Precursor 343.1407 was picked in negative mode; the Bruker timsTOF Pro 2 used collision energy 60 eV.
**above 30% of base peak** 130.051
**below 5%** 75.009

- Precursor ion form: [M-H]-
- If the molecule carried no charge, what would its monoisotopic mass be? 344.1485
- Which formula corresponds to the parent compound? C17H20N4O4
- Output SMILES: CCc1c(NC(=O)N2CCOC(C(=O)O)C2)cnn1-c1ccccc1
- Known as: 4-[(5-ethyl-1-phenyl-1H-pyrazol-4-yl)carbamoyl]morpholine-2-carboxylic acid
